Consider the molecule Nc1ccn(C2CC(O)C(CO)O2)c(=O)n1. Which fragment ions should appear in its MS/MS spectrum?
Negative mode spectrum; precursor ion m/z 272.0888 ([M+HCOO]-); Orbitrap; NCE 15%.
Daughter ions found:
41.9981 55
44.9977 874
93.0454 117
226.0828 999
